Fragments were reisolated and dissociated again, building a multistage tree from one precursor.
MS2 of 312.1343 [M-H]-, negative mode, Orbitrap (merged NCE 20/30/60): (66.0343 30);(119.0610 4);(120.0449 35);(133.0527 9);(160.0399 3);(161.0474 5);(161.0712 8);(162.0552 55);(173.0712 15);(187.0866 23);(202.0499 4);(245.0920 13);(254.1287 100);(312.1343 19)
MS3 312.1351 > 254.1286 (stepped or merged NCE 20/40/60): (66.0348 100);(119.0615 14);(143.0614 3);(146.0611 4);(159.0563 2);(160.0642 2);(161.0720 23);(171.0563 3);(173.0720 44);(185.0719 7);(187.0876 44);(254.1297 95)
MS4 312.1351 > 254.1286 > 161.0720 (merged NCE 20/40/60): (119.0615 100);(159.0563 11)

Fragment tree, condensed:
C17H18N3O3- -(C2H2O2)-> C15H16N3O- -(C6H7N)-> C9H9N2O-
Question: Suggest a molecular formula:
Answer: C17H19N3O3
Question: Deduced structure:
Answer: O=C(COc1ccc2c(c1)NC(=O)CC2)NCCn1cccc1
